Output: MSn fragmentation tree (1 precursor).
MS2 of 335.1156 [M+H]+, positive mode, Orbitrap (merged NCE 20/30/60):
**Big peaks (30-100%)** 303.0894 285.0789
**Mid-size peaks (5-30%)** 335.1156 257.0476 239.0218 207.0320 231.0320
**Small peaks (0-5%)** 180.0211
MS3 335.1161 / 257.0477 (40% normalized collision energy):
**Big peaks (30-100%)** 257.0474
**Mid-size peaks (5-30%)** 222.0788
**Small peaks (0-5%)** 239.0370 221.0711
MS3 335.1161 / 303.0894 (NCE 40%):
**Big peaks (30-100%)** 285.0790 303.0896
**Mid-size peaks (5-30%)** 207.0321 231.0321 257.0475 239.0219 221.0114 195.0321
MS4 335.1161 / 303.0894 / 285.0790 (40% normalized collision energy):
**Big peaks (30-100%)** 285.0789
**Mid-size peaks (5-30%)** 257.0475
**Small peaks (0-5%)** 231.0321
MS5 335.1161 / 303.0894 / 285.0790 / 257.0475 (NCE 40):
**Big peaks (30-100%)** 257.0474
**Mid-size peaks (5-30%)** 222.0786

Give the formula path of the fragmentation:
C17H20ClN2O3+, minus C3H10O2 gives C14H10ClN2O+
C17H20ClN2O3+, minus CH4O gives C16H16ClN2O2+, minus H2O gives C16H14ClN2O+, minus C2H4 gives C14H10ClN2O+
Formula	C17H19ClN2O3
Class	Organoheterocyclic compounds > Quinolines and derivatives > Quinolones and derivatives
Smiles	COC(=O)c1c(NC2CCCCC2)c2cccc(Cl)c2[nH]c1=O
Name	METHYL 8-CHLORO-4-(CYCLOHEXYLAMINO)-2-OXO-1,2-DIHYDROQUINOLINE-3-CARBOXYLATE
